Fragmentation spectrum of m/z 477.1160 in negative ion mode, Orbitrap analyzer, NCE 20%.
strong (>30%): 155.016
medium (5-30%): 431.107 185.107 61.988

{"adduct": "[M+HCOO]-", "neutral_mass": "432.1177", "formula": "C21H24N2O4S2", "smiles": "Cc1ccc(S(=O)(=O)C2CS(=O)(=O)CC2NCCc2c[nH]c3ccccc23)cc1"}
